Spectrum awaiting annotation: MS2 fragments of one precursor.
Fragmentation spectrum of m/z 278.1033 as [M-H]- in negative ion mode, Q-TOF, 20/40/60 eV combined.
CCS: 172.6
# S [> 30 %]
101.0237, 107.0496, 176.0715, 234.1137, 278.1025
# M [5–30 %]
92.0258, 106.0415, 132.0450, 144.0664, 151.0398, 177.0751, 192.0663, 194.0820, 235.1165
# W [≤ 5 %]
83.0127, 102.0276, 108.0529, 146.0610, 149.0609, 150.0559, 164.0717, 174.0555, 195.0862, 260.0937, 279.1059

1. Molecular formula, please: C14H17NO5
2. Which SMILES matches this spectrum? C1OCCN(C(=O)c2ccc(C)cc2O)C1CC(=O)O
